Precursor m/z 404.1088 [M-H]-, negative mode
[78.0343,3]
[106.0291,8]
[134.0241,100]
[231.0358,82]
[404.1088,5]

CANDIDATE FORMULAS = C11H22ClF2N7O3S (-0.2 ppm), C15H23ClF3NO6 (-1.3 ppm), C22H19N3O3S (+3.4 ppm), C17H25FNO5PS (-3.5 ppm), C10H19F4N9S2 (+4.9 ppm); 82 CHNOPSFCl formulas within 5 ppm
FORMULA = C22H19N3O3S
GROUPS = amide, benzene ring, thiophene
SMILES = Cc1ccccc1-c1nnc(COc2ccc(NC(=O)Cc3cccs3)cc2)o1
NAME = N-(4-{[5-(2-METHYLPHENYL)-1,3,4-OXADIAZOL-2-YL]METHOXY}PHENYL)-2-(THIOPHEN-2-YL)ACETAMIDE
INSTRUMENT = Orbitrap ID-X
COLLISION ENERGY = NCE 15/20/60 merged
